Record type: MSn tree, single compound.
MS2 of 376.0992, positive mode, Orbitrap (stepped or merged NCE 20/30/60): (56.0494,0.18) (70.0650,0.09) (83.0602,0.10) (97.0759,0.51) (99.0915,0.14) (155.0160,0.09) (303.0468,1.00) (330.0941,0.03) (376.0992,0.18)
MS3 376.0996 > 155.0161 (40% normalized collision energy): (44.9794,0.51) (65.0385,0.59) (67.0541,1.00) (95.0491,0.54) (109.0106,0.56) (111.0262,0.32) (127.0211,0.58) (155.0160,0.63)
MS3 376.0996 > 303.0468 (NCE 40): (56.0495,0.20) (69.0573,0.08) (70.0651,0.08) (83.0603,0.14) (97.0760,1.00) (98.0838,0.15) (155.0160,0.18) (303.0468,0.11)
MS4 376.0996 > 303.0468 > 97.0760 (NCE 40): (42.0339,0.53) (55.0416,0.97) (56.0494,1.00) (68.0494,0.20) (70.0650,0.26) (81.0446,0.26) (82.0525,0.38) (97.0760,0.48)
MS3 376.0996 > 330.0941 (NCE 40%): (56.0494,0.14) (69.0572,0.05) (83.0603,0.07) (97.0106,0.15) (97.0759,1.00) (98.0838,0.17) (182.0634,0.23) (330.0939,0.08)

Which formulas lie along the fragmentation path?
C14H22N3O5S2+ -(C3H7NO)-> C11H15N2O4S2+ -(C6H6O4S2)-> C5H9N2+
C14H22N3O5S2+ -(CH2O2)-> C13H20N3O3S2+
adduct: [M+H]+
formula: C14H21N3O5S2
smiles: CCNC(=O)CN1CCN(S(=O)(=O)c2cc(C(=O)O)sc2C)CC1
